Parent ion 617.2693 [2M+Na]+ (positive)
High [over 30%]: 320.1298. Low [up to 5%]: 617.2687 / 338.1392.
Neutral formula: C15H23NO3S. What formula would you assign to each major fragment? 320.1298 C15H23NNaO3S+. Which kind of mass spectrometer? Bruker timsTOF Pro 2. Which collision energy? 20 eV. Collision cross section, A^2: 247.5.
